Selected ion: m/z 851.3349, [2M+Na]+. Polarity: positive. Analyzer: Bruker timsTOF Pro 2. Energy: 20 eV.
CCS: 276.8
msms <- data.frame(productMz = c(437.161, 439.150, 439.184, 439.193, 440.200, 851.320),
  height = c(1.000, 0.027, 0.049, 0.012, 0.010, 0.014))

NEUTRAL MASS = 414.1726
FORMULA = C21H26N4O3S
